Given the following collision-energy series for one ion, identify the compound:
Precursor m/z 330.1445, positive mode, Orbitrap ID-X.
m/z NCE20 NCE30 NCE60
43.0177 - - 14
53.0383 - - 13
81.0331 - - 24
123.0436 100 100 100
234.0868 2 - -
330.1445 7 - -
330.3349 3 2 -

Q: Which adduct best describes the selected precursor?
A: [M+H]+
Q: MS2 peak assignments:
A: 123.0436 C7H7O2+, 81.0331 C5H5O+, 53.0383 C4H5+
Q: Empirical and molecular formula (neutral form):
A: C17H19N3O4
Q: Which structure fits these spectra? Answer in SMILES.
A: Cc1cc(C(=O)N2CCN(C(=O)c3ncccc3O)CC2)c(C)o1
